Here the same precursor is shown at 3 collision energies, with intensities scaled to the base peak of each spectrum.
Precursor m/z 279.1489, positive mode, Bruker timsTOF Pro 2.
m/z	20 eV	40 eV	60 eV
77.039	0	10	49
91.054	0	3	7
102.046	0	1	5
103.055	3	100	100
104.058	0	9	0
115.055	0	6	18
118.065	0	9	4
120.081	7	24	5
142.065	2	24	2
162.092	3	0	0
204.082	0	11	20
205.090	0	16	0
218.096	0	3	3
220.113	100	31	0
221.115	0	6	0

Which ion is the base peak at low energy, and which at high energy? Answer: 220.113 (C16H14N+) and 103.055 (C8H7+), respectively.
{"adduct": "[M+H]+", "fragments": "220.113 C16H14N+, 205.090 C15H11N+, 204.082 C15H10N+, 142.065 C10H8N+, 120.081 C8H10N+, 115.055 C9H7+, 103.055 C8H7+, 77.039 C6H5+", "formula": "C18H18N2O", "smiles": "CC(=O)NCC(c1ccccc1)c1c[nH]c2ccccc12"}
